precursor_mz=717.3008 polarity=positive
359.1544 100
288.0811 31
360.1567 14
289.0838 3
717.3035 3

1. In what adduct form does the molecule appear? [2M+H]+
2. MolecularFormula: C18H22N4O2S
3. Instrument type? Bruker timsTOF Pro 2
4. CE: 20 eV
5. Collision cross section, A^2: 252.4
